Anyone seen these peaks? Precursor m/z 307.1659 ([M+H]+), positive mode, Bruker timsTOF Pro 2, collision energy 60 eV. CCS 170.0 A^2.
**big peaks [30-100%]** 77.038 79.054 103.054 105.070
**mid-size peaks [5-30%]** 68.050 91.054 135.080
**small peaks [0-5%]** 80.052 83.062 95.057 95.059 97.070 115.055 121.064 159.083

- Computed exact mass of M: 306.1580
- Product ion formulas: 135.080 C9H11O+; 105.070 C8H9+; 103.054 C8H7+; 79.054 C6H7+; 77.038 C6H5+
- What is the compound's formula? C16H22N2O4
- RDB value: 7
- Deduced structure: COC1CC(C(N)=O)N(C(=O)COc2cc(C)ccc2C)C1
- Which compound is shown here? (2S,4S)-1-[2-(2,5-dimethylphenoxy)acetyl]-4-methoxypyrrolidine-2-carboxamide
